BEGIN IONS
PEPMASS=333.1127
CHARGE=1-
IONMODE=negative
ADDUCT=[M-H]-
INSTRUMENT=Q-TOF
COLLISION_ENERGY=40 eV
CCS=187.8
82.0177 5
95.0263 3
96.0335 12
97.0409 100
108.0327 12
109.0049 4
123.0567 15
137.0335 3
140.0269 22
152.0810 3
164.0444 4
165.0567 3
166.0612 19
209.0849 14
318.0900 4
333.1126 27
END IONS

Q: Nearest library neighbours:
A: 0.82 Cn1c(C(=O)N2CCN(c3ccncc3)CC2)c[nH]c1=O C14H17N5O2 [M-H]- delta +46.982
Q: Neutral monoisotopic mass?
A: 334.1197
Q: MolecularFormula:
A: C16H19ClN4O2
Q: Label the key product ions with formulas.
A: 318.0900 C15H15ClN4O2-, 209.0849 C11H14ClN2-, 166.0612 C7H8N3O2-, 140.0269 C7H7ClN-, 109.0049 C4HN2O2-, 97.0409 C4H5N2O-
Q: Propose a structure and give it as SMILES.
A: Cc1c(Cl)cccc1N1CCN(C(=O)c2c[nH]c(=O)n2C)CC1
